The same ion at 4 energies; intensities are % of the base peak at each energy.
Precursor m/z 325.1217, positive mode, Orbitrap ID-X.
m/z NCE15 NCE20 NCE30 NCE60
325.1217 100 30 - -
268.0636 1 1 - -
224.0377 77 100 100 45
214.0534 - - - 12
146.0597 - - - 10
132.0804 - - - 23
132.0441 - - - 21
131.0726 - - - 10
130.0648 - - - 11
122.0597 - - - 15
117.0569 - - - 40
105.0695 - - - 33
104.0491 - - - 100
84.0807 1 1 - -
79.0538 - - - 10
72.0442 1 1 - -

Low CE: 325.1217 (C15H21N2O4S+) most intense. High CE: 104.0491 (C7H6N+) most intense.
1. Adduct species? [M+H]+
2. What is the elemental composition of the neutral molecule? C15H20N2O4S
3. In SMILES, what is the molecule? N1(C(=O)c2cccc(N3CCCS3(=O)=O)c2)CCOC(C)C1
